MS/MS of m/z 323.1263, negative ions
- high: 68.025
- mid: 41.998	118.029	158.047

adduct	[M-H]-
neutral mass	324.1335
candidate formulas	C16H16N6O2 (+0.3 ppm), C14H25ClO6 (-1.2 ppm), C10H21ClF4N4O (-1.3 ppm); 27 CHNOPSFCl formulas within 5 ppm
formula	C16H16N6O2
fragments	68.025 C2H2N3-; 41.998 CNO-
smiles	O=C(c1cc(-c2ccccc2OC)n[nH]1)N1CC(n2nccn2)C1
instrument	Orbitrap ID-X
collision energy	60% (normalized)
